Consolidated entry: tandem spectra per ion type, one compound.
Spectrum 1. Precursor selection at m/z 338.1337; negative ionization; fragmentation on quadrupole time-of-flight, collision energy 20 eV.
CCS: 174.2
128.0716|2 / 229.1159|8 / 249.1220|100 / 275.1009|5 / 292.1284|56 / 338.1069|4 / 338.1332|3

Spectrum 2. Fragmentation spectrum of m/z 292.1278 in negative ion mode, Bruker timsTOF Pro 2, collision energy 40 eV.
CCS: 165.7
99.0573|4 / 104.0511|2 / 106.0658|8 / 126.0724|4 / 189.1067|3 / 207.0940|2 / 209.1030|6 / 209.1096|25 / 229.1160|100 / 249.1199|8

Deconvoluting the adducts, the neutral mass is 293.1355 from 338.1337 as [M+HCOO]-, 293.1351 from 292.1278 as [M-H]-.
formula	C12H18F3N3O2
fragments	from the [M-H]- precursor, 249.1199 C11H16F3N2O-, 229.1160 C11H15F2N2O-, 209.1096 C11H14FN2O-, 209.1030 C9H14F3NO-, 106.0658 C7H8N-
smiles	NC(=O)NC1(C(=O)NC2CCC(C(F)(F)F)CC2)CC1
